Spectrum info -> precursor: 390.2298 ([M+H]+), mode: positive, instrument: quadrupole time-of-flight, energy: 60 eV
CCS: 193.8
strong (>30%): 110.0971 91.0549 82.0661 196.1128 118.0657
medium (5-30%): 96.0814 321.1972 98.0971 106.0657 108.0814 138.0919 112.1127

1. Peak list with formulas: 321.1972 C21H25N2O+; 196.1128 C14H14N+; 118.0657 C8H8N+; 110.0971 C7H12N+; 98.0971 C6H12N+; 96.0814 C6H10N+; 91.0549 C7H7+; 82.0661 C5H8N+
2. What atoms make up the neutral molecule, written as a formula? C23H27N5O
3. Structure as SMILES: O=C(CN1CCC(Cn2ccnn2)CC1)Nc1ccccc1Cc1ccccc1
